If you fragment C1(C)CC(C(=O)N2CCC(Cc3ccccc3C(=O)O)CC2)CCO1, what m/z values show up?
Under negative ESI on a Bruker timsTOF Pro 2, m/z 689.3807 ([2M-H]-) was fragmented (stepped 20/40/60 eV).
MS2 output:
- small peaks, <5%: 142.087, 300.198
- mid-size peaks, 5-30%: 145.103
- big peaks, >30%: 344.188
